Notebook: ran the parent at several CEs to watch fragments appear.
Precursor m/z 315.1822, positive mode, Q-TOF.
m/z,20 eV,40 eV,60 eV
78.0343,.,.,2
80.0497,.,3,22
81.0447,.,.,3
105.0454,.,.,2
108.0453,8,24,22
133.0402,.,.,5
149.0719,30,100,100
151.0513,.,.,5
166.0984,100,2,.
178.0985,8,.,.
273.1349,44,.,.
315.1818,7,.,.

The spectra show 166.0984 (C8H12N3O+) as the strongest signal at low energy, with 149.0719 (C8H9N2O+) taking its place at high energy.
Q: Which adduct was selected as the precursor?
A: [M+H]+
Q: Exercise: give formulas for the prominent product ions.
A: 273.1349 C14H17N4O2+; 166.0984 C8H12N3O+; 149.0719 C8H9N2O+; 108.0453 C6H6NO+; 80.0497 C5H6N+
Q: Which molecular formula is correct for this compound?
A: C17H22N4O2
Q: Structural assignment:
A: CC(C)Oc1ccc(CNC(=O)c2cc(C3CC3)n(C)n2)cn1
